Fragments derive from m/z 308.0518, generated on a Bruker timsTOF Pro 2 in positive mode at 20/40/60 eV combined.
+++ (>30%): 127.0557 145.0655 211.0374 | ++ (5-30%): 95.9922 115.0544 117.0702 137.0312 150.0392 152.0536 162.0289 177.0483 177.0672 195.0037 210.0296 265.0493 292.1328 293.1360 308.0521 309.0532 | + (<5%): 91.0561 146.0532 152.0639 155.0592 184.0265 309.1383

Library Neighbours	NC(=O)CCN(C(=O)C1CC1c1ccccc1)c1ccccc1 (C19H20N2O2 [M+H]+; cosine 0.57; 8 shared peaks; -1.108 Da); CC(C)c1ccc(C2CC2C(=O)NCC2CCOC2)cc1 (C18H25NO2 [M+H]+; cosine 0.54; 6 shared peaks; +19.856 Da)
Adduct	[M+H-NH3]+
Candidate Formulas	C13H16N4O2S2 (-1.2 ppm), C24H8N2 (+7.2 ppm), C11H15F2N2O5P (+7.4 ppm), C9H17F4N2O2PS (+8.1 ppm), C9H16N4O7S (-8.9 ppm); 93 CHNOPSFCl formulas within 10 ppm
Formula	C13H16N4O2S2
Fragments	265.0493 C12H13N2OS2+, 211.0374 C9H11N2S2+, 195.0037 C8H7N2S2+, 177.0483 C9H9N2S+
Neutral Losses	CHNO (isocyanic acid) to 265.0493
Smiles	c1(C)c(C)sc2nc(C)nc(SCCC(=O)NC(N)=O)c12
